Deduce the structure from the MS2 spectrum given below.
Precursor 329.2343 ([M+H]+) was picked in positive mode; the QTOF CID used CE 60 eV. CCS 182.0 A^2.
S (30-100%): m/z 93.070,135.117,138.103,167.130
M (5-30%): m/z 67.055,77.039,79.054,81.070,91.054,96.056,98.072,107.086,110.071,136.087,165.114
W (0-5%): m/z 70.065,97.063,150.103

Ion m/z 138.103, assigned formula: C7H12N3+. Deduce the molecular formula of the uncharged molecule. C19H28N4O. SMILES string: Cc1nc(C2CCCN(C(=O)C3C4CC5CC(C4)CC3C5)C2)n[nH]1.
